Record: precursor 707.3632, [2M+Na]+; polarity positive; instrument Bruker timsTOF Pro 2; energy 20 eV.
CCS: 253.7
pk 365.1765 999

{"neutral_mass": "342.1867", "formula": "C16H24F2N4O2", "rdbe": "6"}
